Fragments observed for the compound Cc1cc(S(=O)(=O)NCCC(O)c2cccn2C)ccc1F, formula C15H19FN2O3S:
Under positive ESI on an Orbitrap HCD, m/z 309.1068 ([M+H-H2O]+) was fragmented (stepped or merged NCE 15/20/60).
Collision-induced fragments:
120.081; 100.0 (C8H10N+)
108.081; 62.6 (C7H10N+)
137.051; 25.4
173.007; 22.7 (C7H6FO2S+)
109.045; 20.0 (C7H6F+)
202.033; 17.5 (C8H9FNO2S+)
127.056; 7.8
162.055; 7.0
79.054; 5.1 (C6H7+)
42.034; 4.1 (C2H4N+)
93.058; 3.1 (C6H7N+)
